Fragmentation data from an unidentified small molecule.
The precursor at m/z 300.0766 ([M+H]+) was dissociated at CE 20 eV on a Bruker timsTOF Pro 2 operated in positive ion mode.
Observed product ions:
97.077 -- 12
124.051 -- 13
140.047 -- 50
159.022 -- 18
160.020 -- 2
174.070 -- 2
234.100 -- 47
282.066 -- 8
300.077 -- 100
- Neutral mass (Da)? 299.0688
- Determine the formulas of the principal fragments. 282.066 C10H12N5O3S+; 159.022 C5H7N2O2S+; 140.047 C5H6N3O2+; 124.051 C5H6N3O+; 97.077 C5H9N2+
- Can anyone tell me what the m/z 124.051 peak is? C5H6N3O+
- Which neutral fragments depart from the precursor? H2O (water) to 282.066
- Give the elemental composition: C10H13N5O4S
- Anyone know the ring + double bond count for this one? 7
- Elucidated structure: CCn1cc(S(=O)(=O)Nc2cc(C(=O)O)n(C)n2)cn1
